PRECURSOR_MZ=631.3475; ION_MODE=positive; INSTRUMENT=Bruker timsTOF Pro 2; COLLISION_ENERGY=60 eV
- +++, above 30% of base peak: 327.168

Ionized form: [2M+Na]+. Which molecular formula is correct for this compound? C17H24N2O3. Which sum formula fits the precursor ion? C34H48N4NaO6+. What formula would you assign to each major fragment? 327.168 C17H24N2NaO3+.
